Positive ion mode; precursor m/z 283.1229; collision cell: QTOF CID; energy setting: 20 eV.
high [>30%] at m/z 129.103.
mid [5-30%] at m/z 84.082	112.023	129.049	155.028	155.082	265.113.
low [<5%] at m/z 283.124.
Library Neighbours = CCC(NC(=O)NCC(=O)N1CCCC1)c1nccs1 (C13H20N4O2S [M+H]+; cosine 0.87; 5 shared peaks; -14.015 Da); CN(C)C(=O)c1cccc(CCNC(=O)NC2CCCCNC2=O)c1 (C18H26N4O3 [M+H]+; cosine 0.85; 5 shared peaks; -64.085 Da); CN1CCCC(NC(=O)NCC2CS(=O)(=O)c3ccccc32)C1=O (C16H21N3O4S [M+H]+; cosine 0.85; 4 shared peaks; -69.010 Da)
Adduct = [M+H]+
Candidate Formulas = C12H18N4O2S (+2.0 ppm), C11H22O6S (+6.8 ppm), C13H19N2O3P (+8.1 ppm); 25 CHNOPSFCl formulas within 10 ppm
Formula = C12H18N4O2S
Fragments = 155.082 C7H11N2O2+, 155.028 C6H7N2OS+, 129.103 C6H13N2O+, 129.049 C5H9N2S+, 112.023 C5H6NS+
Smiles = c1(C)nc(CNC(=O)NC2CCCCNC2=O)cs1
